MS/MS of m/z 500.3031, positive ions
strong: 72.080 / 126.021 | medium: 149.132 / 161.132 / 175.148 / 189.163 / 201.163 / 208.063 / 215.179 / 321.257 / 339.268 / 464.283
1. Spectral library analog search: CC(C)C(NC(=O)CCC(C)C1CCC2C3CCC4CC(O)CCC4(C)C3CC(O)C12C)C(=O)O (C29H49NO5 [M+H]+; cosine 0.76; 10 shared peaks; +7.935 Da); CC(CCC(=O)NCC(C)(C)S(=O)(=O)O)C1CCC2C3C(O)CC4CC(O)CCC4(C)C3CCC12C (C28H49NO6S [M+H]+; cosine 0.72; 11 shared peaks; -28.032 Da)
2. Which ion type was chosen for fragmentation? [M+H]+
3. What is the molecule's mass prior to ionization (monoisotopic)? 499.2968
4. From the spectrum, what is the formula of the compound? C26H45NO6S
5. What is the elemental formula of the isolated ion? C26H46NO6S+
6. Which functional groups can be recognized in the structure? amide; alcohol; sulfonic acid; steroid-type tetracycle
7. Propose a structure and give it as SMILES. CC(CCC(=O)NCCS(=O)(=O)O)C1CCC2C3C(O)CC4CC(O)CCC4(C)C3CCC12C
8. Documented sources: Homo sapiens
9. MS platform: Orbitrap ID-X
10. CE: 30% (normalized)
